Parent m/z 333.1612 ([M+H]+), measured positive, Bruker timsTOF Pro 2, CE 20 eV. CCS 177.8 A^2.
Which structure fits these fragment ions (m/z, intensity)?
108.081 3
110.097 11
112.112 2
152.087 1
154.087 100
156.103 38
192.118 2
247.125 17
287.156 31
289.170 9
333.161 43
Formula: C18H21FN2O3
Smiles: O=C(O)C1CCC(C(=O)N2CCc3ccc(F)cc3C2)N1C1CC1
